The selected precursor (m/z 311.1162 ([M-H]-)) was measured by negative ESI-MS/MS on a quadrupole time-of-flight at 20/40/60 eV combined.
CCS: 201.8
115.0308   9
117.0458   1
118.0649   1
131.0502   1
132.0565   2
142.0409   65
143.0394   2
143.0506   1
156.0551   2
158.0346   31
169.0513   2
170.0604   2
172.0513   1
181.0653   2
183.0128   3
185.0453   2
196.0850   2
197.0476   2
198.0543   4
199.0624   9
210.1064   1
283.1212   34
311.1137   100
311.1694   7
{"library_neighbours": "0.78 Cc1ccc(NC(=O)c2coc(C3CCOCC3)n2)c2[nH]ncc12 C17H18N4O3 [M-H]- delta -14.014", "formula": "C16H16N4O3", "fragments": "283.1212 C15H15N4O2-; 199.0624 C10H7N4O-; 142.0409 C8H4N3-; 115.0308 C7H3N2-", "neutral_losses": "CO (carbon monoxide) to 283.1212", "smiles": "c1(NC(=O)c2coc(C3CCOCC3)n2)cccc2[nH]cnc12"}
